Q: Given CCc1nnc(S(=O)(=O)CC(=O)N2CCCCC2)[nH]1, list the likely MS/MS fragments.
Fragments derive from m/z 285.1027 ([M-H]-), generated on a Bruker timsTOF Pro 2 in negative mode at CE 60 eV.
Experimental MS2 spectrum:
W, <5%: 81.0332 [C5H5O-]; 108.0558; 109.0274; 136.0511
M, 5-30%: 66.0102 [C2N3-]; 92.0507 [C6H6N-]; 96.0568 [C4H6N3-]; 124.0513
S, >30%: 105.0332; 120.0565
